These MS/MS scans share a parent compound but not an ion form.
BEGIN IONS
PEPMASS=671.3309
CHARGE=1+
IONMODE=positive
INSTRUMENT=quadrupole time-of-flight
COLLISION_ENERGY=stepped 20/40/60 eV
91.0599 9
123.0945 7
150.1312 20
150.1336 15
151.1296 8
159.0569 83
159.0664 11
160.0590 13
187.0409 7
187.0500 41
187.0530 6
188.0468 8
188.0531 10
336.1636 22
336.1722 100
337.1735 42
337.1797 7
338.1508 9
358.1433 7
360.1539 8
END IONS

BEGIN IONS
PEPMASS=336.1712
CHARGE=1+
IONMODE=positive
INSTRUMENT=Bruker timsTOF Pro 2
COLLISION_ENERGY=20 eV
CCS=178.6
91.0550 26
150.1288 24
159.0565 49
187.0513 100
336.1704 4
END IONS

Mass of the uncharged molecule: 335.1618 from 671.3309 as [2M+H]+; 335.1639 from 336.1712 as [M+H]+.
formula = C20H21N3O2
fragments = from the [M+H]+ precursor, 187.0513 C10H7N2O2+, 159.0565 C9H7N2O+, 150.1288 C10H16N+, 91.0550 C7H7+
smiles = CC(C)N(Cc1ccccc1)C(=O)Cn1ncc2ccccc2c1=O
